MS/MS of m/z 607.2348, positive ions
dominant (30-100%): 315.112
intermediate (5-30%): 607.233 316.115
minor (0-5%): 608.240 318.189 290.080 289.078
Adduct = [2M+Na]+
Formula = C15H17FN2O3
Precursor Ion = C30H34F2N4NaO6+
Rdbe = 8
Instrument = Bruker timsTOF Pro 2
Collision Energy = 20 eV
Ccs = 222.0
